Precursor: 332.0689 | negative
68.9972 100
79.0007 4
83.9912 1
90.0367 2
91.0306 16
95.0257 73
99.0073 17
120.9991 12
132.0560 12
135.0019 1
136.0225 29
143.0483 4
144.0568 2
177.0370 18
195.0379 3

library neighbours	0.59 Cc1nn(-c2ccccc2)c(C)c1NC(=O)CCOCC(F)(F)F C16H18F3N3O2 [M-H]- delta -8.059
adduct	[M-H]-
formula	C13H14F3N3O2S
fragments	99.0073 C2H2F3O-; 79.0007 C2HF2O-; 68.9972 C3HO2-
smiles	Cn1cccc1-c1csc(NC(=O)CCOCC(F)(F)F)n1
instrument	Bruker timsTOF Pro 2
collision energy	60 eV
ccs	174.8
